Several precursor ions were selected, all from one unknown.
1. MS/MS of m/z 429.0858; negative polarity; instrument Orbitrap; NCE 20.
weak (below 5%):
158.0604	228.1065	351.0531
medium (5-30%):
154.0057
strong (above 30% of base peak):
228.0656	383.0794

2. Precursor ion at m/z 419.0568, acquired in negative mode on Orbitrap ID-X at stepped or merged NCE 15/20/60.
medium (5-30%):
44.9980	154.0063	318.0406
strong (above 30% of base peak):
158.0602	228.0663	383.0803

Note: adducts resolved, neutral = 384.0876 from 429.0858 as [M+HCOO]-, 384.0874 from 419.0568 as [M+Cl]-.
Q: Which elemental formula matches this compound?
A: C20H17ClN2O4
Q: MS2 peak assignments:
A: from the [M+HCOO]- precursor, 383.0794 C20H16ClN2O4-, 228.0656 C13H10NO3-, 158.0604 C10H8NO-
Q: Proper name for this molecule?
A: Rebamipide methyl ester
Q: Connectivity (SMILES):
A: COC(=O)C(Cc1cc(=O)[nH]c2ccccc12)NC(=O)c1ccc(Cl)cc1
